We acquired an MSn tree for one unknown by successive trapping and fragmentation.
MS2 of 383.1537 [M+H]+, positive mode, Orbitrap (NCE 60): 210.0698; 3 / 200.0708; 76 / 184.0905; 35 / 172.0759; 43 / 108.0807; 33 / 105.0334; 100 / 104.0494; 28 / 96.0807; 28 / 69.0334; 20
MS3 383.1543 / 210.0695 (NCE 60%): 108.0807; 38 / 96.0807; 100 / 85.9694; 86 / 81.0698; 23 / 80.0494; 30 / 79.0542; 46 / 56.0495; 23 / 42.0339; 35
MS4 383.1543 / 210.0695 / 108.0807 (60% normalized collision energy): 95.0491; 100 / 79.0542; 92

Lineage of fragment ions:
C20H23N4O2S+, minus C11H11NO gives C9H12N3OS+
What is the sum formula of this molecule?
C20H22N4O2S
Structural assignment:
Cc1oc(-c2ccccc2)nc1CC(=O)Nc1ncc(C2CCNCC2)s1
